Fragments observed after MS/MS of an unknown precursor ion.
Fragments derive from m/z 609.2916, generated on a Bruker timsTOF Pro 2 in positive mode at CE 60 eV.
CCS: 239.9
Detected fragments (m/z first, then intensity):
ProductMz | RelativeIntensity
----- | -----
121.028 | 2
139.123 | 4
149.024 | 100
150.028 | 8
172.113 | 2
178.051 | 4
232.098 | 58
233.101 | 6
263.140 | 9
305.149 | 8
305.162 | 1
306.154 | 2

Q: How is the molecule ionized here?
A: [2M+H]+
Q: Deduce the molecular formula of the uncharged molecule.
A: C16H20N2O4
Q: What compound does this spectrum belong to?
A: 4-[4-(N-methylacetamido)piperidine-1-carbonyl]benzoic acid
Q: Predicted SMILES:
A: CC(=O)N(C)C1CCN(C(=O)c2ccc(C(=O)O)cc2)CC1
